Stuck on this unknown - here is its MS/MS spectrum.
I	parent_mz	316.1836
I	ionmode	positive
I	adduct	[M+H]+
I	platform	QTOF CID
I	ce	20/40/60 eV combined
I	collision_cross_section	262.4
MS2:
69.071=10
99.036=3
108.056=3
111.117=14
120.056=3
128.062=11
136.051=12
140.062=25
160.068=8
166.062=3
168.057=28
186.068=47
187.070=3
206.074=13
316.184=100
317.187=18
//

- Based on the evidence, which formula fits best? C15H23F2N3O2
- Substructure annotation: amide; pyrazole
- Connectivity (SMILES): CCC1CCCCC1OCC(=O)Nc1c(C(F)F)n[nH]c1C
